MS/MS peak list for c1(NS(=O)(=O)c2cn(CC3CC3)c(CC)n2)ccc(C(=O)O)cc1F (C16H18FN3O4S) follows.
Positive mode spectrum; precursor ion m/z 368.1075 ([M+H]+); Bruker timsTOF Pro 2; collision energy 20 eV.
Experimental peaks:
m/z | relative abundance
138.035 | 100
149.107 | 3
213.070 | 81
231.080 | 9
314.061 | 11
368.108 | 91
Ion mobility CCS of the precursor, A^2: 184.1
